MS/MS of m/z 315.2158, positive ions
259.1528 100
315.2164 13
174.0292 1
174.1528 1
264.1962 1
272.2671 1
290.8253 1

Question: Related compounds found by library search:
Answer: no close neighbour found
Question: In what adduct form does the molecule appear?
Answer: [M+Na]+
Question: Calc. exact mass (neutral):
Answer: 292.2263
Question: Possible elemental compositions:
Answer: C16H28N4O (+0.9 ppm), C13H29FN4O2 (-3.0 ppm), C15H32O5 (+5.5 ppm); 6 CHNOPSFCl formulas within 10 ppm
Question: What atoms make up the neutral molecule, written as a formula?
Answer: C16H28N4O
Question: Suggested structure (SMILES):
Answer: CC(C)(C)n1cc(C(=O)NCC2(C)CCCCCC2)nn1
Question: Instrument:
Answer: Bruker timsTOF Pro 2
Question: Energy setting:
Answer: 40 eV
Question: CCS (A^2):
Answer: 193.7
